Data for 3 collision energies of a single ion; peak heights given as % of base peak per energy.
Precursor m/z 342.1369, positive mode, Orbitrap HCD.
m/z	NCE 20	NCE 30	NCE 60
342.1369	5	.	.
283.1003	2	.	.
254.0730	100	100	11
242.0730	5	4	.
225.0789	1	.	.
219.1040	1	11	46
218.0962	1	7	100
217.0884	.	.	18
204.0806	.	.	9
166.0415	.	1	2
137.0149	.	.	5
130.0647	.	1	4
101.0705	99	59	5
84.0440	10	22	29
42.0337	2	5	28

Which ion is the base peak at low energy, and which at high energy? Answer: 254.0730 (C16H13ClN+) and 218.0962 (C16H12N+), respectively.
Which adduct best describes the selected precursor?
[M+H]+
Give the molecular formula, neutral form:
C19H20ClN3O
Predicted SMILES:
NC(=O)CCNCC(c1ccccc1Cl)c1c[nH]c2ccccc12
